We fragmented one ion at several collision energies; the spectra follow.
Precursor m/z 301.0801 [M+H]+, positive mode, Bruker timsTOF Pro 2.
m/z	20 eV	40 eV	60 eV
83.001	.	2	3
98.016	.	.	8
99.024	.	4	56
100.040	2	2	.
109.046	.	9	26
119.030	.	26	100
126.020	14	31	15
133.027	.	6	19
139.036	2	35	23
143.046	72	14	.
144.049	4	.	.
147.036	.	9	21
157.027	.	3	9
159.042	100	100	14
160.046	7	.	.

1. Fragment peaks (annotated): 159.042 C8H6F3+, 143.046 C5H7N2O3+, 133.027 C6H4F3+, 126.020 C5H4NO3+
2. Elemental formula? C13H11F3N2O3
3. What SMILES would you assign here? COc1cc(C(=O)NC(C)c2cc(F)c(F)c(F)c2)on1
4. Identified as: 3-methoxy-N-[1-(3,4,5-trifluorophenyl)ethyl]-1,2-oxazole-5-carboxamide
